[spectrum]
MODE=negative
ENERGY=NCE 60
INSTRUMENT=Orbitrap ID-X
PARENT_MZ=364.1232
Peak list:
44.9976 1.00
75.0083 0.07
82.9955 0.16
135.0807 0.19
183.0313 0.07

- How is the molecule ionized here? [M+HCOO]-
- Provide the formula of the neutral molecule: C17H21NO3S
- Assign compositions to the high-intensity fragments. 82.9955 C4H3S-
- Resolved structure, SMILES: CC(C)c1ccc(OCC(=O)NCC(O)c2cccs2)cc1
